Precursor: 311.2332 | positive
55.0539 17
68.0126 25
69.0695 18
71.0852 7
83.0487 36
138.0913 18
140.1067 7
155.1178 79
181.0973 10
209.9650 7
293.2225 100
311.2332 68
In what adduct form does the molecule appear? [M+H]+
Neutral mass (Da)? 310.2256
Which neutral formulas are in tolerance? C17H30N2O3 (+0.9 ppm), C15H32F2N2S (+1.6 ppm), C14H31FN2O4 (-2.8 ppm), C12H31ClN6O (+3.7 ppm), C11H31N6O2P (+4.2 ppm); 6 CHNOPSFCl formulas within 5 ppm
Formula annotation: C17H30N2O3
What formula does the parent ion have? C17H31N2O3+
Molecular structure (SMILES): CCCCCC(O)CCC(=O)NNC1=CC(=O)CC(C)(C)C1
Instrument: Orbitrap ID-X
Collision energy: NCE 20/30/60 merged
